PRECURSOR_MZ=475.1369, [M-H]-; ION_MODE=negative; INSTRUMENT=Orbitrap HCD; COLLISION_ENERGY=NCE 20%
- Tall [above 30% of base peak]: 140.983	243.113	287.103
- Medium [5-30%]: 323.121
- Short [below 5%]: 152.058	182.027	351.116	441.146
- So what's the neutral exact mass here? 476.1440
- Proposed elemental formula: C23H28N2O5S2
- Precursor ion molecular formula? C23H27N2O5S2-
- Fragment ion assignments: 323.121 C19H19N2OS-, 287.103 C15H15N2O4-, 243.113 C14H15N2O2-
- How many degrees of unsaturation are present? 11
- Classification: Carboxylic acids and derivatives / Amino acids, peptides, and analogues
- SMILES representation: CCOC(=O)C(CCc1ccccc1)NC1CSC(c2cccs2)CN(CC(=O)O)C1=O
- Name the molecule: Temocapril
